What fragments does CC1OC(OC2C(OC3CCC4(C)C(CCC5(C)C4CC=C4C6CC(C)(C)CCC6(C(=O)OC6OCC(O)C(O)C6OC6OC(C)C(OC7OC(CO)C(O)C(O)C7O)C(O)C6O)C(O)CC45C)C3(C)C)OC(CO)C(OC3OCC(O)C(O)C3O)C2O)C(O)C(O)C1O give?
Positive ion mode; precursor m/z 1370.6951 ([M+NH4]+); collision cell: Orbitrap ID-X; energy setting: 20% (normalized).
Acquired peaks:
279.1077:999[C11H19O8+] 293.1237:715[C12H21O8+] 111.0439:700[C6H7O2+] 309.1182:604[C12H21O9+] 225.0762:489 129.0546:468[C6H9O3+] 455.3505:406 273.0978:380[C12H17O7+] 243.0868:373[C11H15O6+]
